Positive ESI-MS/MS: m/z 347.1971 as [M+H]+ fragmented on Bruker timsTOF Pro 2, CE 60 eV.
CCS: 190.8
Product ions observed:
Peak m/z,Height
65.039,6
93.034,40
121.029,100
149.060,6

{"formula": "C19H26N2O4", "rdbe": "8", "smiles": "CCOc1ccc(C(=O)N2CCC(NC(=O)C3CCCO3)CC2)cc1", "name": "(2R)-N-[1-(4-ethoxybenzoyl)piperidin-4-yl]oxolane-2-carboxamide"}
